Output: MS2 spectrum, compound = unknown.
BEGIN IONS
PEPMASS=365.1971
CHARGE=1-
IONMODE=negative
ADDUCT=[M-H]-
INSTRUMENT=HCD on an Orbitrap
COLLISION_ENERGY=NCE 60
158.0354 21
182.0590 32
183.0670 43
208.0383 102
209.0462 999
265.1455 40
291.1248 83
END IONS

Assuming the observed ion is [M-H]-, M is 365.1971 + 1.0073 = 366.2044 Da.
Searched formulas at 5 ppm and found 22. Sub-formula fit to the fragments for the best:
C14H23FN10O +0.9 ppm, 18%
C16H27ClN8 -0.9 ppm, 90%
C17H31FO7 -2.7 ppm, 89%
C21H26N4O2 -3.3 ppm, 100%
C12H28FN8O2P -3.6 ppm, 85%
Formula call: C21H26N4O2 | -3.3 ppm | RDBE 11
How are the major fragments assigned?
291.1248 C17H15N4O-, loss of C4H10O
265.1455 C16H17N4-, loss of C5H8O2
209.0462 C11H5N4O-, loss of C10H20O
208.0383 C11H4N4O-, loss of C10H21O
183.0670 C10H7N4-, loss of C11H18O2
182.0590 C10H6N4-, loss of C11H19O2
Fragment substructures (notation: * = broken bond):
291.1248 *C(=O)c1c(N)n(C2CCCCC2)c2nc3ccccc3nc12
265.1455 *c1c(N)n(C2CCCCC2)c2nc3ccccc3nc12
209.0462 *C(=O)c1c(N)n(*)c2nc3ccccc3nc12
208.0383 *C(=O)c1c(N)n(*)c2nc3ccccc3nc12
Chemical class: Diazanaphthalenes / Benzodiazines
Assigned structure CCC(C)OC(=O)c1c(N)n(C2CCCCC2)c2nc3ccccc3nc12; molecular formula C21H26N4O2.
